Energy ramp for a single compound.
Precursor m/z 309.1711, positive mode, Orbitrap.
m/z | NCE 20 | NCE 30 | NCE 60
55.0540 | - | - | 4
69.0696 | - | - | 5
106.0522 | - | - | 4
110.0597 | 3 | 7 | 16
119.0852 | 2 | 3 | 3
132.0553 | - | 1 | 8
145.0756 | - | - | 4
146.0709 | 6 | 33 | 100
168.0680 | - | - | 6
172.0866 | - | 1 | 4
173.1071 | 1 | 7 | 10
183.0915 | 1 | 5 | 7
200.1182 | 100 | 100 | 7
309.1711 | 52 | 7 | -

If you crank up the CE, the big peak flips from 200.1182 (C12H14N3+) to 146.0709 (C8H8N3+).
Question: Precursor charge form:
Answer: [M+H]+
Question: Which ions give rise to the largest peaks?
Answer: 200.1182 C12H14N3+, 146.0709 C8H8N3+, 110.0597 C6H8NO+
Question: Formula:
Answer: C18H20N4O
Question: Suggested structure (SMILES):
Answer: Cc1cc(OCC2CCCN(c3cccnc3C#N)C2)ccn1
